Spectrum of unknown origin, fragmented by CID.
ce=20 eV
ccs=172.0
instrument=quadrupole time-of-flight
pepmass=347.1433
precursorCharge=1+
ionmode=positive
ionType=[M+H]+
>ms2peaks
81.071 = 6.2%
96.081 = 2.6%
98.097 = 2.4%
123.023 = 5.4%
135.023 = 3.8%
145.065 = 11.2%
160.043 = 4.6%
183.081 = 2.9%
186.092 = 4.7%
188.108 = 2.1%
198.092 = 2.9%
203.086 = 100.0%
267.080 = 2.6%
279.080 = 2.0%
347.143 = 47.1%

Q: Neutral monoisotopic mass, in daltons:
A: 346.1351
Q: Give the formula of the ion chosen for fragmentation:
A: C18H23N2O3S+
Q: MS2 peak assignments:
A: 145.065 C10H9O+; 123.023 C10H3+; 81.071 C6H9+
Q: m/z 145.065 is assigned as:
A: C10H9O+
Q: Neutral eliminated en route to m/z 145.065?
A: C8H14N2O2S
Q: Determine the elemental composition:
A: C18H22N2O3S
Q: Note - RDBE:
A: 9
Q: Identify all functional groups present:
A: sulfonamide, benzene ring, piperidine, pyrrolidine
Q: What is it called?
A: N-[2-(naphthalen-1-yloxy)ethyl]-2-azabicyclo[2.2.1]heptane-2-sulfonamide
Q: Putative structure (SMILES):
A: O=S(=O)(NCCOc1cccc2ccccc12)N1CC2CCC1C2
